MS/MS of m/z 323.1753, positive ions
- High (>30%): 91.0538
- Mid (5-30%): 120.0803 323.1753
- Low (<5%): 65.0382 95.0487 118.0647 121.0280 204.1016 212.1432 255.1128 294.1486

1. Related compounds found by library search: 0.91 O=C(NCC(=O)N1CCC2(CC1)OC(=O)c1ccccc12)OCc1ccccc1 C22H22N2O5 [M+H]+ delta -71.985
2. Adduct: [M+H]+
3. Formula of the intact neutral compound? C20H22N2O2
4. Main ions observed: 120.0803 C8H10N+; 118.0647 C8H8N+; 91.0538 C7H7+
5. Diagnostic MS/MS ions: 91.0538 = benzyl/tropylium
6. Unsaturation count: 11
7. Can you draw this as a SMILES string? Cc1cccc(C)c1NC(=O)C1CC(=O)N(Cc2ccccc2)C1
8. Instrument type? Orbitrap ID-X
9. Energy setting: merged NCE 20/30/60
